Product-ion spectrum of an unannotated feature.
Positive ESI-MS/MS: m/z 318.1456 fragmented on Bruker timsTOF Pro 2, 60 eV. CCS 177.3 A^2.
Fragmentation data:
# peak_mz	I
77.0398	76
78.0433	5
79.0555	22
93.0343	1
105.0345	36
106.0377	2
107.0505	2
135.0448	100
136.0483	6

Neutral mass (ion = [M+H]+): 318.1456 - 1.0073 = 317.1383 Da.
How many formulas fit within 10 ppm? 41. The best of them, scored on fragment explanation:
C9H19N9O2S +0.3 ppm, 100%
C13H20FN3O5 -1.2 ppm, 100%
C16H19N3O4 +2.4 ppm, 100%
Fragment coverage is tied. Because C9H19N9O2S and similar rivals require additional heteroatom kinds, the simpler C16H19N3O4 is chosen (+2.4 ppm; RDBE 9).
Fragment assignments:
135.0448 C8H7O2+, loss of C8H13N3O2
105.0345 C7H5O+, loss of C9H15N3O3
79.0555 C6H7+, loss of C10H13N3O4
77.0398 C6H5+, loss of C10H15N3O4; phenyl
Pieces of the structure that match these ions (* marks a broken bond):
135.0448 *Cc1cccc2c1OCO2
What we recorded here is (2R,6R)-4-[(1,3-dioxaindan-4-yl)methyl]-2-methyl-6-(5-methyl-1,3,4-oxadiazol-2-yl)morpholine, with formula C16H19N3O4 and SMILES Cc1nnc(C2CN(Cc3cccc4c3OCO4)CC(C)O2)o1.
Stereo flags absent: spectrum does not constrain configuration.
